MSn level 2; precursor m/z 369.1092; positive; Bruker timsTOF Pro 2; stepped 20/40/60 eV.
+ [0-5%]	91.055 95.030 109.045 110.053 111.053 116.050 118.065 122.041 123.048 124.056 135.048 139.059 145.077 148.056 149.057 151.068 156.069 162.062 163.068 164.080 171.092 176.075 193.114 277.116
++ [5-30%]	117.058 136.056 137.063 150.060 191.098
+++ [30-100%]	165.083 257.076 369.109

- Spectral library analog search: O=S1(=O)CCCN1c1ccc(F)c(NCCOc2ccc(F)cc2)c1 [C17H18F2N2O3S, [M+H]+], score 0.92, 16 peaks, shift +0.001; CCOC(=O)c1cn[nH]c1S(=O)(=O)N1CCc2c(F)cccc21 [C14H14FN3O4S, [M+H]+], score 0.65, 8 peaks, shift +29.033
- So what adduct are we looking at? [M+H]+
- Molecular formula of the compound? C17H18F2N2O3S
- Predicted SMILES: O=S1(=O)CCCN1c1ccc(F)c(NCCOc2ccccc2F)c1
